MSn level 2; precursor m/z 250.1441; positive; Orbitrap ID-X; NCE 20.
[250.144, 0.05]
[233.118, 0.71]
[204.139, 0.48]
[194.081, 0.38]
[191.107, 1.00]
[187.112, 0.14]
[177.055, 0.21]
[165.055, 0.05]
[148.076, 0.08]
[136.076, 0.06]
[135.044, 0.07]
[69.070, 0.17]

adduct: [M+H]+
formula: C14H19NO3
fragments: 233.118 C14H17O3+; 204.139 C13H18NO+; 191.107 C12H15O2+
rdbe: 6
groups: carboxylic acid; phenol; primary amine; benzene ring; prenyl
smiles: CC(C)=CCc1cc(CC(N)C(=O)O)ccc1O
name: 3-dimethylallyl-l-tyrosine
